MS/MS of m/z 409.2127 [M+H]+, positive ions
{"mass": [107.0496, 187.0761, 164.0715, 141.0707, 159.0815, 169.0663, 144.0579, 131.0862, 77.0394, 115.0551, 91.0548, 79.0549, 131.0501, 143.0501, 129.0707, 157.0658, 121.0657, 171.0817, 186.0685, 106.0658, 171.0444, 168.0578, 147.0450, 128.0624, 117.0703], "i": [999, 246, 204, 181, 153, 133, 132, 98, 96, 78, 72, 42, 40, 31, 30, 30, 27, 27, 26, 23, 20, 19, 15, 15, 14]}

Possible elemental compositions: C24H28N2O4 (+1.3 ppm), C11H31Cl2FN10O (+2.7 ppm), C16H32F4N2O3S (-3.8 ppm), C25H29FN2S (+4.6 ppm), C13H32Cl2F2N8 (-10.0 ppm); 96 CHNOPSFCl formulas within 10 ppm
Chemical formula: C24H28N2O4
Assign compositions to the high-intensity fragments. 187.0761 C12H11O2+; 164.0715 C9H10NO2+; 107.0496 C7H7O+
Indicative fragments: 91.0548 = benzyl/tropylium, 77.0394 = phenyl
Molecular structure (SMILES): C(Oc1cccc(CNC(=O)C2CC23CCOc2ccc(C(C)C)cc23)c1)C(N)=O
Which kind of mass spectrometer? Bruker timsTOF Pro 2
CE: 60 eV
CCS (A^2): 191.7
